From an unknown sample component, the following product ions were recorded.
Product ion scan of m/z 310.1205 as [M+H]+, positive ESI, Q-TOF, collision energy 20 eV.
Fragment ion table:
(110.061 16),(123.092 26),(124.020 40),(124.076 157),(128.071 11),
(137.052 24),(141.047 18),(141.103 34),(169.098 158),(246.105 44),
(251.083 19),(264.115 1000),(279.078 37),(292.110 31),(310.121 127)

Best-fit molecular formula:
C14H16FN3O4
Write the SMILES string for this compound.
CNC(=O)C1CCC(C(=O)O)N(C(=O)c2ccc(F)cn2)C1
